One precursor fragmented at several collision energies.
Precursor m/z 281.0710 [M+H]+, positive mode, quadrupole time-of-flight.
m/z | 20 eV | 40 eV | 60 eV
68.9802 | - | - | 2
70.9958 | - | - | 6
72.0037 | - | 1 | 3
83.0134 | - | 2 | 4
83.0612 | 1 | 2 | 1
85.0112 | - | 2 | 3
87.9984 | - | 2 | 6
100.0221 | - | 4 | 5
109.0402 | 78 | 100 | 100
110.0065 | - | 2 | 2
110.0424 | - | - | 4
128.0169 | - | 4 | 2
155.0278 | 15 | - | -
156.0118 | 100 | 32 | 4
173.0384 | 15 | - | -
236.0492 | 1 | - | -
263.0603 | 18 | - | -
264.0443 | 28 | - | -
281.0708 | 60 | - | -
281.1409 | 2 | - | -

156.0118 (C6H6NO2S+) dominates at low energy and 109.0402 (C5H5N2O+) at high energy.
- Give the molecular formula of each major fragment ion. 264.0443 C11H10N3O3S+; 263.0603 C11H11N4O2S+; 173.0384 C6H9N2O2S+; 156.0118 C6H6NO2S+; 155.0278 C6H7N2OS+; 109.0402 C5H5N2O+
- State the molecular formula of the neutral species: C11H12N4O3S
- What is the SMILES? Cc1cc(C(=O)NCc2nc(C)c(C(=O)O)s2)n[nH]1
